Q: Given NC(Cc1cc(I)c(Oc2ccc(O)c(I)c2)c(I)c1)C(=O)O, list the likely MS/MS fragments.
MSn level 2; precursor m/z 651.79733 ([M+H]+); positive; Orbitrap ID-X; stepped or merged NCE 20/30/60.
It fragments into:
197.06027; 100
198.06814; 70
184.05249; 59
224.07148; 37
225.07886; 30
117.05749; 27
259.95795; 24
211.03990; 20
605.79034; 20
169.06546; 18
254.05643; 18
181.06558; 12
